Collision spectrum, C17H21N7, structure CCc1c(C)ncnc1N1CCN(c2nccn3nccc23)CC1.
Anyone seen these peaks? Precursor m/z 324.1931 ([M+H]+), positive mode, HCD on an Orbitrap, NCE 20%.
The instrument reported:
# large
324.1929 [C17H22N7+]
# medium
164.1182 [C9H14N3+],187.0977 [C10H11N4+]
# small
161.0821 [C8H9N4+]
